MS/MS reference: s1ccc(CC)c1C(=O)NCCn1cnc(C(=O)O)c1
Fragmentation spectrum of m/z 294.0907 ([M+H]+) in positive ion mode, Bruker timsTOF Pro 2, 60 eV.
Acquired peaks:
Large (30-100%): [111.027 [C6H7S+] / 139.022 [C7H7OS+]]
Medium (5-30%): [77.039 / 96.003 [C5H4S+] / 97.011 [C5H5S+] / 121.011 [C7H5S+] / 123.998]
Small (0-5%): [85.011 [C4H5S+] / 105.034 / 106.042 [C5H4N3+] / 110.006 [C5H4NS+] / 167.041 [C8H9NOS+] / 182.064 [C9H12NOS+]]
CCS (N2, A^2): 166.9
